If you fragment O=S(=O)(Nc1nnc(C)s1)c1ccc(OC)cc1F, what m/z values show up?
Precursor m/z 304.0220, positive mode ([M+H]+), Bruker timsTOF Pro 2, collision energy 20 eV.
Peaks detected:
125.040 4; 141.035 16; 177.974 6; 189.002 100; 190.999 7; 304.023 69
